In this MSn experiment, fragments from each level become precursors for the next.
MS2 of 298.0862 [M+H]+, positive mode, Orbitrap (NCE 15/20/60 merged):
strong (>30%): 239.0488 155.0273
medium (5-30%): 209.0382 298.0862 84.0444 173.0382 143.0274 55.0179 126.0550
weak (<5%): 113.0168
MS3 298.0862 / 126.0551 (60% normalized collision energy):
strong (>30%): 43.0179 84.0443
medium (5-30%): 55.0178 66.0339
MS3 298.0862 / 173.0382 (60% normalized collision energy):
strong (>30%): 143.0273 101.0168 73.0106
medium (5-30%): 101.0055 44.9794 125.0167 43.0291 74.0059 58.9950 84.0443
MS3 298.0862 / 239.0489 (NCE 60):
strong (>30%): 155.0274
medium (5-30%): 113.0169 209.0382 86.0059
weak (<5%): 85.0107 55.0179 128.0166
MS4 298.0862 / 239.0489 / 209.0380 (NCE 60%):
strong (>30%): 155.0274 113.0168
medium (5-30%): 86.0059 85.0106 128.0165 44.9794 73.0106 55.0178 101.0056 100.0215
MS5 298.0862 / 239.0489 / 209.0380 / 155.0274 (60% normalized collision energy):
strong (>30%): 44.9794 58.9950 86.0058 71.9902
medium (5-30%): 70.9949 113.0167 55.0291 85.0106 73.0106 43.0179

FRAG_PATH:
C12H16N3O4S+, minus C6H8N2O2S gives C6H8NO2+
C12H16N3O4S+, minus C6H7NO2 gives C6H9N2O2S+
C12H16N3O4S+, minus C2H5NO gives C10H11N2O3S+, minus CH2O gives C9H9N2O2S+, minus C3H2O gives C6H7N2OS+
Formula	C12H15N3O4S
Smiles	CC(=O)N1CC(C(=O)Nc2ncc(C3(O)COC3)s2)C1
